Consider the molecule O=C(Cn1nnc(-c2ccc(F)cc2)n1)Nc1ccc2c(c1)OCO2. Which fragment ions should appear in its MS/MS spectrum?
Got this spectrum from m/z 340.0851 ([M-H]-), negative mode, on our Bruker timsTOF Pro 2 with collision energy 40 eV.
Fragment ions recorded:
[
95.0302 0.03 [C6H4F-]
100.0193 0.25 [C7H2N-]
102.0352 0.04 [C7H4N-]
107.0307 0.24
120.0249 0.50
122.0405 0.05
135.0361 1.00
163.0423 0.38 [C7H4FN4-]
]
